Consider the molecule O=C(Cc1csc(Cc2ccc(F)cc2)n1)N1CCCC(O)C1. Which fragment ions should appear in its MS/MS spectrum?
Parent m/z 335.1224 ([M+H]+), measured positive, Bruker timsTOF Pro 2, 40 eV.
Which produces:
84.081 <42> C5H10N+, 102.092 <18> C5H12NO+, 109.045 <30> C7H6F+, 206.044 <100> C11H9FNS+, 234.039 <3> C12H9FNOS+
